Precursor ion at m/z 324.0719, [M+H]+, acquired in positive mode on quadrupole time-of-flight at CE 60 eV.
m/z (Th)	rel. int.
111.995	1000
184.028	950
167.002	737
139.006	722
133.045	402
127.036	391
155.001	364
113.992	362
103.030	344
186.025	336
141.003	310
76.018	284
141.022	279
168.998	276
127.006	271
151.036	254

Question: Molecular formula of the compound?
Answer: C15H12ClF2N3O
Question: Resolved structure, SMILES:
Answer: NC(=O)c1cnc(N2CCc3c(F)ccc(F)c3C2)c(Cl)c1
